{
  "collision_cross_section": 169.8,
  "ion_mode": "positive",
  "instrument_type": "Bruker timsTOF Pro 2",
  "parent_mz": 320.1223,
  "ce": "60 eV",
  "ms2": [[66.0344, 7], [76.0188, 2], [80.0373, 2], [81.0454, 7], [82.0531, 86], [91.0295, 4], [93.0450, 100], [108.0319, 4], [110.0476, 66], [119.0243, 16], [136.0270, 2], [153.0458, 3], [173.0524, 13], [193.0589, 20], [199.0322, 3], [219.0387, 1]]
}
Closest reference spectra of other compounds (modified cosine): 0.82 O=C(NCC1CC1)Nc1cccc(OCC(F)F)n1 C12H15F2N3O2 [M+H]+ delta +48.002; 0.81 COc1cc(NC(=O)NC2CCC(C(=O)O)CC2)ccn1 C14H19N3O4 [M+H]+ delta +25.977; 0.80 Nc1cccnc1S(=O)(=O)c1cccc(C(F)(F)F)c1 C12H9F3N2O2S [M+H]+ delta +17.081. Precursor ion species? [M+H]+. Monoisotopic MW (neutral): 319.1144. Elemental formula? C13H16F3N3O3. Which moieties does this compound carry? urea, pyridine, trifluoromethyl. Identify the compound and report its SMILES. CC1(NC(=O)Nc2ccnc(OCC(F)(F)F)c2)CCOC1.
